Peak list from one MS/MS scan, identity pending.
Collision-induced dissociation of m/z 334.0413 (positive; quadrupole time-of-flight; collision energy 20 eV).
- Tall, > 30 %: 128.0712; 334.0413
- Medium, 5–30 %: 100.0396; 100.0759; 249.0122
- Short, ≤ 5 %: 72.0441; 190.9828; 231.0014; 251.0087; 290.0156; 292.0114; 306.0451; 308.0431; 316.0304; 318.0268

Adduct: [M+H]+
Formula: C14H14Cl2FNO3
Smiles: O=C1OCCC1N1CCOC(c2cc(F)c(Cl)cc2Cl)C1
